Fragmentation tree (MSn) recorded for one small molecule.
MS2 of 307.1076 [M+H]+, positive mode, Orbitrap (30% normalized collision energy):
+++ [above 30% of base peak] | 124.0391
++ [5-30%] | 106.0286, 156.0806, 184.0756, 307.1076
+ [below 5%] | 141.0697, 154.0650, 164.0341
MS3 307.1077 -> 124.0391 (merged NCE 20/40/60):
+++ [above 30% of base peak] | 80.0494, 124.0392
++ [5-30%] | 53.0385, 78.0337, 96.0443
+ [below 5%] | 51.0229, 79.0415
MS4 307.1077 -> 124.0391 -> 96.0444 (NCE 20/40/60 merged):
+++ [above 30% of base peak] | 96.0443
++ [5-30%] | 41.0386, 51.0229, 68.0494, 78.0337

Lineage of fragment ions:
C18H15N2O3+ -(C12H9NO)-> C6H6NO2+ -(CO)-> C5H6NO+
Formula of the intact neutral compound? C18H14N2O3. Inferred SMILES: O=C(COC(=O)c1cccnc1)Nc1ccc2ccccc2c1.
